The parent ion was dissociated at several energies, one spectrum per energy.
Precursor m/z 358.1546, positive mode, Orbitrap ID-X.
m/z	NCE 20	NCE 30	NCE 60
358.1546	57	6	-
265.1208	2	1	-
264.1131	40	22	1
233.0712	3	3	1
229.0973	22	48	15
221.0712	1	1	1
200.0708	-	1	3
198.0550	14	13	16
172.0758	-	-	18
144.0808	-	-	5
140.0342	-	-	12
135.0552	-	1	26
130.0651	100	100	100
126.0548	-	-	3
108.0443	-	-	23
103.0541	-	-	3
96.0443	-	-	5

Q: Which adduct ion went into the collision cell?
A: [M+H]+
Q: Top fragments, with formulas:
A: 264.1131 C16H14N3O+; 229.0973 C13H13N2O2+; 198.0550 C12H8NO2+; 172.0758 C11H10NO+; 135.0552 C7H7N2O+; 130.0651 C9H8N+; 108.0443 C6H6NO+
Q: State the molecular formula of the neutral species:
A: C22H19N3O2
Q: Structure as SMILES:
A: c1(C(=O)N(C)Cc2cc3ccccc3[nH]2)cnccc1Oc1ccccc1
